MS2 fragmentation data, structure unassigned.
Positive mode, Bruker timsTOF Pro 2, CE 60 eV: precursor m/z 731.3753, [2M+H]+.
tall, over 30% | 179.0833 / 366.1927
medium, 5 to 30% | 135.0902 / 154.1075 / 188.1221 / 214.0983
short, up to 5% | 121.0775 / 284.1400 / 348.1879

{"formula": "C20H23N5O2", "smiles": "Cc1cc(C)cc(-c2cc(NC(=O)C3CCOC3c3nccn3C)[nH]n2)c1"}
